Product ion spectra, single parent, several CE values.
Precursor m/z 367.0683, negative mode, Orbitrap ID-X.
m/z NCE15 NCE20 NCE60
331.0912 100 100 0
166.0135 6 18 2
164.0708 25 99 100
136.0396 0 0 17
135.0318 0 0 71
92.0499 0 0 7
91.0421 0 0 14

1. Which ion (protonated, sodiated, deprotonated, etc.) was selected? [M+Cl]-
2. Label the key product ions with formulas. 331.0912 C17H16FN2O2S-; 166.0135 C8H5FNS-; 91.0421 C6H5N-
3. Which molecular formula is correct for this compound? C17H17FN2O2S
4. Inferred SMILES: CCOC(=O)c1ccc(NC(=S)NCc2ccc(F)cc2)cc1
